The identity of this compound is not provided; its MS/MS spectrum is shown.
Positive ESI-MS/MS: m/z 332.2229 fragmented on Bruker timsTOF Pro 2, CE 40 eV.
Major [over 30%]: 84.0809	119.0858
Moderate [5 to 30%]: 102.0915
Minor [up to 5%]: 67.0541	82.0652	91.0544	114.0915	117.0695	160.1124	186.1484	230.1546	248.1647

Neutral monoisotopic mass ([M+H]+): 332.2229 - 1.0073 = 331.2156 Da
Mass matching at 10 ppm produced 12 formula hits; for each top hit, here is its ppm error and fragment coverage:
C20H29NO3 +2.7 ppm, 99%
C14H30N5O2P +5.8 ppm, 97%
C13H26FN7O2 +7.3 ppm, 98%
Coverage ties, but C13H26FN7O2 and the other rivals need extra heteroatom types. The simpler C20H29NO3 is right (+2.7 ppm; RDBE 7).
Going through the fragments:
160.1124 C11H14N+, loss of C9H16O3
119.0858 C9H11+, loss of C11H19NO3
102.0915 C5H12NO+, loss of C15H18O2
91.0544 C7H7+, loss of C13H23NO3; benzyl/tropylium
84.0809 C5H10N+, loss of C15H20O3; tetrahydropyridinium (piperidine type)
Structure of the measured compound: 2-(2,5-dimethylphenyl)-1-[4-(oxan-4-yloxy)piperidin-1-yl]ethan-1-one, C20H29NO3, C(C(=O)N1CCC(OC2CCOCC2)CC1)c1cc(C)ccc1C.
